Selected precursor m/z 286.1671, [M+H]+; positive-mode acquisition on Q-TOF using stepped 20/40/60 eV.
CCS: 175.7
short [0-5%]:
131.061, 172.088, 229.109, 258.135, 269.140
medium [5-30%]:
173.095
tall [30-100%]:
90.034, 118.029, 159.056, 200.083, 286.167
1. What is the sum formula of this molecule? C15H19N5O
2. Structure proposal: Cc1nc(C)n(-c2ccc(C(=O)N3CCC(N)C3)cc2)n1
3. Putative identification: (3R)-1-[4-(3,5-dimethyl-1H-1,2,4-triazol-1-yl)benzoyl]pyrrolidin-3-amine
